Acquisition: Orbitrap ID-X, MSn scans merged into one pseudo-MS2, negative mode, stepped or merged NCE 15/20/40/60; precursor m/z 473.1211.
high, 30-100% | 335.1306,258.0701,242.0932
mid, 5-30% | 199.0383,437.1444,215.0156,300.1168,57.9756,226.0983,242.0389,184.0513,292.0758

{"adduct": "[M+Cl]-", "candidate_formulas": "C11H32ClN8O2PS2 (+0.3 ppm), C18H32ClN2O4PS (+1.8 ppm), C23H23FN4O2S (-2.0 ppm), C21H26O10 (-2.1 ppm), C16H25F6N2O3P (+2.3 ppm); 127 CHNOPSFCl formulas within 5 ppm", "formula": "C23H23FN4O2S", "precursor_ion": "C23H23ClFN4O2S-", "groups": "amide; lactam; thioether; benzene ring; aryl fluoride", "smiles": "c1cccc2c1C1=NC(C(C)C)C(=O)N1C(SC(CC)C(=O)Nc1ccc(F)cc1)=N2"}
